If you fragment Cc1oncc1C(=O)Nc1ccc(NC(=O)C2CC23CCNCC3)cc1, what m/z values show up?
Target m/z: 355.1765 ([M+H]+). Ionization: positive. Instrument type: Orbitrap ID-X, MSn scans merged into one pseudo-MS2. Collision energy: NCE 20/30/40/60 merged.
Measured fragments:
107.0603/100 C6H7N2+;
80.0494/62 C5H6N+;
246.1601/56 C14H20N3O+;
53.0385/26 C4H5+;
217.1336/23 C13H17N2O+;
81.0698/16 C6H9+;
138.0912/15 C8H12NO+;
109.0647/14 C7H9O+
